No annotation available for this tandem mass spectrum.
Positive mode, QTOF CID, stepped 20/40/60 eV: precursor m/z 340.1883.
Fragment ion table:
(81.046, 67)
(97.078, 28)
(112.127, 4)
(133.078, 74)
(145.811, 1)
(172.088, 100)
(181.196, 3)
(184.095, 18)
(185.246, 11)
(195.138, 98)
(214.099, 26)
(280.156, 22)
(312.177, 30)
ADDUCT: [M+H]+
FORMULA: C17H21N7O
SMILES: COC1CC(c2nc(-c3cccnc3)c[nH]2)N(Cc2cnnn2C)C1
